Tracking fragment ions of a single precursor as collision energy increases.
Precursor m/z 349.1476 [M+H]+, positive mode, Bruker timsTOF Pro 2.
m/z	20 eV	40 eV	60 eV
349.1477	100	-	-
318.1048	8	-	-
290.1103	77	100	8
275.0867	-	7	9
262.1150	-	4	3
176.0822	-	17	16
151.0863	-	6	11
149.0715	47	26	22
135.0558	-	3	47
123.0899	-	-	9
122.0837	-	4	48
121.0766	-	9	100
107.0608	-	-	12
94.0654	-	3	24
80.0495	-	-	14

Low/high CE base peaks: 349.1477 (C17H19F2N4O2+) / 121.0766 (C7H9N2+).
Question: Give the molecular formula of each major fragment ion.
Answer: 290.1103 C15H14F2N3O+, 176.0822 C9H10N3O+, 151.0863 C8H11N2O+, 149.0715 C8H9N2O+, 135.0558 C7H7N2O+, 121.0766 C7H9N2+, 107.0608 C6H7N2+, 80.0495 C5H6N+
Question: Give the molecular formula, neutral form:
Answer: C17H18F2N4O2
Question: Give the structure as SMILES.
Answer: CNC(=O)C(NC(=O)c1ccc(N(C)C)nc1)c1ccc(F)c(F)c1
